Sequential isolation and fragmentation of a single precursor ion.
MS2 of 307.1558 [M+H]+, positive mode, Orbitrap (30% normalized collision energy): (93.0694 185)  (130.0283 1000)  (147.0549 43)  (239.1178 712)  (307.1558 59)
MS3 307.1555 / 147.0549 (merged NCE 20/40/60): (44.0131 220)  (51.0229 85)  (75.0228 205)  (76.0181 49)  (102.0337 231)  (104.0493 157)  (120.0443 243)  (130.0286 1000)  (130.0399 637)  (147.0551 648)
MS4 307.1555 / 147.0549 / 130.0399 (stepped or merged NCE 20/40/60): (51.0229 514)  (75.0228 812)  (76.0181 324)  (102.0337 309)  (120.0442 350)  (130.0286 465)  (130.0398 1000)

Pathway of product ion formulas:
C18H19N4O+, minus C10H12N2 gives C8H7N2O+
Deduce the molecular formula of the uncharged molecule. C18H18N4O. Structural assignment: N#Cc1cccc(C(=O)N2C3CCC2CC(n2cccn2)C3)c1.
